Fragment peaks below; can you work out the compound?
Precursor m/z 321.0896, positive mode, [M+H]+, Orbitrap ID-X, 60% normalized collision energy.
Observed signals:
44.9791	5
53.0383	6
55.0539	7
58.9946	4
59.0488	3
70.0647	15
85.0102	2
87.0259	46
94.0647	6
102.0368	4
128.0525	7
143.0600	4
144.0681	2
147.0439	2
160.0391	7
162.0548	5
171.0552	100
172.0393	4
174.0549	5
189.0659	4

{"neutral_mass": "320.0831", "precursor_ion": "C15H17N2O4S+", "fragments": "171.0552 C10H7N2O+, 160.0391 C9H6NO2+, 128.0525 C6H10NS+, 87.0259 C4H7S+, 70.0647 C4H8N+", "formula": "C15H16N2O4S", "rdbe": "9", "groups": "carboxylic acid, imide, secondary amine, thioether, benzene ring", "name": "2-[(1,3-dioxo-1,3-dihydro-2H-isoindol-2-yl)methyl]-5,5-dimethyl-1,3-thiazolidine-4-carboxylic acid", "smiles": "CC1(C)SC(CN2C(=O)c3ccccc3C2=O)NC1C(=O)O"}
